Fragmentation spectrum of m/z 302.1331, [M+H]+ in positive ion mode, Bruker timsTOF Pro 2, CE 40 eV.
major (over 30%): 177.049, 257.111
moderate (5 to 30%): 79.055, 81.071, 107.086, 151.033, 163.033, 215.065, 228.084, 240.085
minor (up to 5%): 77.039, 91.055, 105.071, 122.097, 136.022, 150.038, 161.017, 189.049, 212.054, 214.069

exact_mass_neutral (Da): 301.1249. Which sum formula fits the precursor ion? C16H20N3OS+. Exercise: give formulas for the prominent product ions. 257.111 C15H17N2S+, 240.085 C15H14NS+, 228.084 C14H14NS+, 177.049 C9H9N2S+, 163.033 C8H7N2S+, 151.033 C7H7N2S+, 81.071 C6H9+, 79.055 C6H7+. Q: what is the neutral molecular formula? C16H19N3OS. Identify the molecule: 1-(1,3-benzothiazol-2-yl)-octahydro-1H-indole-2-carboxamide. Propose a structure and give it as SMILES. NC(=O)C1CC2CCCCC2N1c1nc2ccccc2s1.
